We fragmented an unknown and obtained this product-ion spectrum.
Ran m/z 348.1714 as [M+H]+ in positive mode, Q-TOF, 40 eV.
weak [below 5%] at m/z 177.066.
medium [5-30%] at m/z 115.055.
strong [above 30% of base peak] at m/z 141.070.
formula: C21H21N3O2
smiles: CN(Cc1ccc2ccccc2c1)C(=O)c1ccc(CNC(N)=O)cc1
